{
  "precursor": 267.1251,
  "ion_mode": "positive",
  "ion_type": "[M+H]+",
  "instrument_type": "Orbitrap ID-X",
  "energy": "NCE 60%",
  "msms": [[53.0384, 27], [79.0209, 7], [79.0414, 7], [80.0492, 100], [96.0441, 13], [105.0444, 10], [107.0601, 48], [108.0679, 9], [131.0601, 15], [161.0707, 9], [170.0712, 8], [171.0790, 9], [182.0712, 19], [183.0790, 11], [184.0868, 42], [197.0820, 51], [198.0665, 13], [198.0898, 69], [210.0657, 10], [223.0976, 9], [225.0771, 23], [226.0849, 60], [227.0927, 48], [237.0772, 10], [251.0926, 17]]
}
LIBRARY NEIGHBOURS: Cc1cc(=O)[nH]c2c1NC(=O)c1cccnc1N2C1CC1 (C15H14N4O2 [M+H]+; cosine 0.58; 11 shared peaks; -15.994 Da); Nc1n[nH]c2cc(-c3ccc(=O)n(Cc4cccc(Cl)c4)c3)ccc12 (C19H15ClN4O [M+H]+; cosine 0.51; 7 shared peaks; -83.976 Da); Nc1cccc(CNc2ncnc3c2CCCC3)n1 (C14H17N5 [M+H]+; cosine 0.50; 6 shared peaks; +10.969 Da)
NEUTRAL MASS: 266.1168
FORMULA: C15H14N4O
FRAGMENTS: 226.0849 C12H10N4O+; 198.0898 C11H10N4+; 80.0492 C5H6N+
SMILES: Cc1ccnc2c1NC(=O)c1cccnc1N2C1CC1
NAME: 2-cyclopropyl-7-methyl-2,4,9,15-tetrazatricyclo[9.4.0.03,8]pentadeca-1(15),3(8),4,6,9,11,13-heptaen-10-ol
